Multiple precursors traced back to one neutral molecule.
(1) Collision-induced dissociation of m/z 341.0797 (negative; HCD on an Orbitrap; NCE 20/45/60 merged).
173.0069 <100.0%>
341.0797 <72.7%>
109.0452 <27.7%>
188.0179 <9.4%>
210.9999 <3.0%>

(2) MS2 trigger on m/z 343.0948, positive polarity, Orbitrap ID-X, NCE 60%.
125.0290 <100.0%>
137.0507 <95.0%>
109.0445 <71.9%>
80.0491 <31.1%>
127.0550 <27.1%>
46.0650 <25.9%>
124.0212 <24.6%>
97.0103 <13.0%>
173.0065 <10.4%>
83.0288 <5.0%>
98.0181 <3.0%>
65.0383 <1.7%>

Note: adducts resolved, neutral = 342.0870 from 341.0797 as [M-H]-; 342.0875 from 343.0948 as [M+H]+.
Q: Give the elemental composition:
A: C15H19FN2O2S2
Q: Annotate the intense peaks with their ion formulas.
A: from the [M+H]+ precursor, 125.0290 C6H7NS+, 124.0212 C6H6NS+, 109.0445 C7H6F+, 97.0103 C5H5S+, 46.0650 C2H8N+
Q: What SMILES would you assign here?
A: Cc1cc(S(=O)(=O)NCC(c2ccsc2)N(C)C)ccc1F
